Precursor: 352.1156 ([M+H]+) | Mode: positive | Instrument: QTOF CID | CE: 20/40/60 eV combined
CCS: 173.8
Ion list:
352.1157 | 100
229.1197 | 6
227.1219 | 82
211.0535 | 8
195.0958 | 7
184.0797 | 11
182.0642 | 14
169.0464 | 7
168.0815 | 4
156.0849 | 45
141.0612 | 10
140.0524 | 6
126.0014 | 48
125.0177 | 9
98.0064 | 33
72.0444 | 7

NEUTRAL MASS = 351.1075
FRAGMENTS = 227.1219 C11H19N2OS+; 184.0797 C9H14NOS+; 182.0642 C9H12NOS+; 156.0849 C8H14NS+; 141.0612 C7H11NS+; 126.0014 C5H4NOS+; 125.0177 C5H5N2S+; 98.0064 C4H4NS+
FORMULA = C16H21N3O2S2
RDBE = 8
SMILES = CC(C)(C)c1csc(C2CN(C(=O)Cc3cncs3)CCO2)n1
NAME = 1-[2-(4-tert-butyl-1,3-thiazol-2-yl)morpholin-4-yl]-2-(1,3-thiazol-5-yl)ethan-1-one
